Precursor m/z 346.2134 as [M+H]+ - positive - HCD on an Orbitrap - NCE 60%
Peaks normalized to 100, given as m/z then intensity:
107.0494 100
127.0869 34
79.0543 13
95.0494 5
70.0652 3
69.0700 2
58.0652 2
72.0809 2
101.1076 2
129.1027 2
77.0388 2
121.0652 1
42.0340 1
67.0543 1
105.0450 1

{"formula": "C19H27N3O3", "smiles": "O=C1CN(C(=O)NCc2ccccc2OC2CCCC2)CC(C)N1C"}
